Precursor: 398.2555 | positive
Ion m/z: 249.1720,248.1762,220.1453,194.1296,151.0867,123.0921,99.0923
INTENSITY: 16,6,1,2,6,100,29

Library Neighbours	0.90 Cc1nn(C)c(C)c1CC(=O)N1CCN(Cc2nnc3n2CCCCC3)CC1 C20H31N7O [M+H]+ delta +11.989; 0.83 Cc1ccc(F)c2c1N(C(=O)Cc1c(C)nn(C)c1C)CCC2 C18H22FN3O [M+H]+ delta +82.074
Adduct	[M+H]+
Formula	C22H31N5O2
Precursor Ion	C22H32N5O2+
Fragments	249.1720 C13H21N4O+, 248.1762 C14H22N3O+, 151.0867 C8H11N2O+, 123.0921 C7H11N2+, 99.0923 C5H11N2+
Groups	amide; tertiary amine; benzene ring; piperazine; pyrazole
Smiles	Cc1cccc(NC(=O)CN2CCN(C(=O)Cc3c(C)nn(C)c3C)CC2)c1C
Instrument	Bruker timsTOF Pro 2
Collision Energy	40 eV
Ccs	198.0
